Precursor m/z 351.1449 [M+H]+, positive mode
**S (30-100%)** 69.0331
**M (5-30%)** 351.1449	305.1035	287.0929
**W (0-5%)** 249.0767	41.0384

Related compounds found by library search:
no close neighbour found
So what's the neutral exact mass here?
350.1379
Composition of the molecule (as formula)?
C19H18N4O3
Major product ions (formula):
305.1035 C17H13N4O2+; 287.0929 C17H11N4O+; 249.0767 C14H9N4O+; 69.0331 C4H5O+; 41.0384 C3H5+
Identity:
JAK3-IN-6
What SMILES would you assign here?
C=C(C)C(=O)Nc1cccc(-c2ncnc3[nH]cc(C(=O)OCC)c23)c1
Instrument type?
Orbitrap ID-X
Which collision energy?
NCE 20
